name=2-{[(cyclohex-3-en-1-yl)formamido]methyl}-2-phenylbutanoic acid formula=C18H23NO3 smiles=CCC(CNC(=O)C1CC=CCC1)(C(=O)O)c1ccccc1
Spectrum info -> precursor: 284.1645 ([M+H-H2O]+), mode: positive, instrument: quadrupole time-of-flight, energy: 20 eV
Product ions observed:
(81.0729,44)
(131.0859,45) = C10H11+
(148.1132,100) = C10H14N+
(256.1704,56) = C17H22NO+
CCS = 162.6
